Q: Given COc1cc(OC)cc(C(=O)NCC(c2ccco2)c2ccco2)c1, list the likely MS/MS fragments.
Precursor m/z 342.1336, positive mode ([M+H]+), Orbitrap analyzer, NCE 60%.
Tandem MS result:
n | mz | RA
--- | --- | ---
1 | 93.0333 | 1000
2 | 105.0697 | 246
3 | 122.0361 | 224
4 | 124.0518 | 198
5 | 139.0752 | 346
6 | 155.0702 | 539
7 | 161.0597 | 129
8 | 165.0546 | 452
